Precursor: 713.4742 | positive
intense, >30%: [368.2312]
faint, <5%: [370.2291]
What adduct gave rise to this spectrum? [2M+Na]+
Exact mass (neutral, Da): 345.2416
What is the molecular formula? C20H31N3O2
PRECURSOR_FORMULA: C40H62N6NaO4+
Which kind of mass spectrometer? Bruker timsTOF Pro 2
Energy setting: 20/40/60 eV combined
Collision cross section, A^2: 272.1
